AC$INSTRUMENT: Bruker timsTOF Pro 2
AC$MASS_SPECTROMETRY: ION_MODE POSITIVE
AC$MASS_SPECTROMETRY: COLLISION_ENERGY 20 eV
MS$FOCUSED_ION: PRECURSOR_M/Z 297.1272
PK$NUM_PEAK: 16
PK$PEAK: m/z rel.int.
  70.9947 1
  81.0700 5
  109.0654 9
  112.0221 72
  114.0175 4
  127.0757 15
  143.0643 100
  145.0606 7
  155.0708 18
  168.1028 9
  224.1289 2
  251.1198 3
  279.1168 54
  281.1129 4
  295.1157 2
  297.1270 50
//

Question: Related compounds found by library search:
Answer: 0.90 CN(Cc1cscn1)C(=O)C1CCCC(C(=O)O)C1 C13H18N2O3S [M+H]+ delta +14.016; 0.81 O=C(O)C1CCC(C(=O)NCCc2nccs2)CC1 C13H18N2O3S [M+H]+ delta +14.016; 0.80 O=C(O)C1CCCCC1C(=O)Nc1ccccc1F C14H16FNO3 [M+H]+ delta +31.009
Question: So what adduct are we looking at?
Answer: [M+H]+
Question: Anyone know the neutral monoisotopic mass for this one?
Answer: 296.1195
Question: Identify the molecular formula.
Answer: C14H20N2O3S
Question: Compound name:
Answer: 3-{methyl[(2-methyl-1,3-thiazol-4-yl)methyl]carbamoyl}cyclohexane-1-carboxylic acid
Question: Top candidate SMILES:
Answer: Cc1nc(CN(C)C(=O)C2CCCC(C(=O)O)C2)cs1
